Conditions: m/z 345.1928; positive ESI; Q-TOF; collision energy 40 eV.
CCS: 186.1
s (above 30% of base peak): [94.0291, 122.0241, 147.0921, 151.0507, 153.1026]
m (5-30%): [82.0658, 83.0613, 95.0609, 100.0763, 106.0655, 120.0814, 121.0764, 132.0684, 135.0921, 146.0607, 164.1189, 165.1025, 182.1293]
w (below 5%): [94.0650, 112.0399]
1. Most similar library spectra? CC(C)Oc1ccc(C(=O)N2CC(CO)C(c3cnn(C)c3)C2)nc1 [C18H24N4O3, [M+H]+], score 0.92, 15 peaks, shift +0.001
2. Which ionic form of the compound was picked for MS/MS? [M+H]+
3. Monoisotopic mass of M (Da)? 344.1848
4. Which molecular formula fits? C18H24N4O3
5. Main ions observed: 147.0921 C9H11N2+; 122.0241 C6H4NO2+; 94.0291 C5H4NO+
6. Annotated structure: c1(C2CN(C(=O)c3ncccc3OC(C)C)CC2CO)cnn(C)c1
